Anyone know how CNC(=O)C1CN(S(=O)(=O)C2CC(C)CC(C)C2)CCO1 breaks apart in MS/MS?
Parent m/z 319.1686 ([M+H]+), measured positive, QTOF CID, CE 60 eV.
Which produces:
x: [69.0705, 72.0446, 84.0445, 86.0605, 116.0171, 116.0710, 145.0976]
int: [17, 2, 3, 100, 8, 10, 3]
ion: ["C5H9+", "C3H6NO+", "C4H6NO+", "C4H8NO+", "C4H6NOS+", "C5H10NO2+", "C6H13N2O2+"]
